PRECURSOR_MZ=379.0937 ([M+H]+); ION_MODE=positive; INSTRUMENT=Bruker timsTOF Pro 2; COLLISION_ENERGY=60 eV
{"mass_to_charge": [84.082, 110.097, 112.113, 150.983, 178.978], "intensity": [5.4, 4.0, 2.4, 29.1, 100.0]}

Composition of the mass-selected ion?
C15H18F3N2O4S+
Main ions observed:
178.978 C6H2F3OS+; 110.097 C7H12N+; 84.082 C5H10N+
From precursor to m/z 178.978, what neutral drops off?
C9H16N2O3
Deduce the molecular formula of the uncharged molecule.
C15H17F3N2O4S
Degrees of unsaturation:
7
What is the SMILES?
CC(C)C(C(=O)O)N1CCC(NC(=O)c2cscc2C(F)(F)F)C1=O
